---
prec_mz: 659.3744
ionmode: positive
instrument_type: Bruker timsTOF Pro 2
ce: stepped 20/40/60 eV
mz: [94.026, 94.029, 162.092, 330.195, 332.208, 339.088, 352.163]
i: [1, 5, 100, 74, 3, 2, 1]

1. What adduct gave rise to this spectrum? [2M+H]+
2. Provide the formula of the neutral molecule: C17H23N5O2
3. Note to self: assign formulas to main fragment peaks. 162.092 C10H12NO+; 94.029 C5H4NO+
4. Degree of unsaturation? 9
5. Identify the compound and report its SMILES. O=C(c1cccn1C1CCCC1)N1CCC(O)(Cn2ccnn2)C1
